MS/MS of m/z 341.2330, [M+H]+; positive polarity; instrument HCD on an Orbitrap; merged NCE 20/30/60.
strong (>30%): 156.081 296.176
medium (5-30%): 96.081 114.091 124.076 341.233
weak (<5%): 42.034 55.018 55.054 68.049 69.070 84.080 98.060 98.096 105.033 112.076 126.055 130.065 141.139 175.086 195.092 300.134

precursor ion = C20H29N4O+
neutral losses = C2H7N (dimethylamine or ethylamine) to 296.176
diagnostic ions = 84.080 = tetrahydropyridinium (piperidine type)
formula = C20H28N4O
rdbe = 9
smiles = C1C(N(C)C)CCCN1CC(=O)NCCc1cccc2cccnc12
